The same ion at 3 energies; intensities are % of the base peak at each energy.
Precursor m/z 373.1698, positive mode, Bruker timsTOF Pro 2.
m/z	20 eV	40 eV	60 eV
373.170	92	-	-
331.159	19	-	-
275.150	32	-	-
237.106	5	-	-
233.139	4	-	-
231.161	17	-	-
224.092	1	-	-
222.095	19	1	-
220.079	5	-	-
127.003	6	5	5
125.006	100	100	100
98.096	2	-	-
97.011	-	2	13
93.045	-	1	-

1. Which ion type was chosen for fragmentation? [M+H]+
2. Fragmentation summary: 331.159 C17H23N4OS+, 275.150 C14H19N4O2+, 231.161 C13H19N4+, 222.095 C12H16NOS+, 125.006 C6H5OS+, 97.011 C5H5S+
3. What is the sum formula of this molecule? C19H24N4O2S
4. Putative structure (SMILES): CC(=O)N(Cc1cncnc1)C1CCCN(C(=O)c2sccc2C)CC1
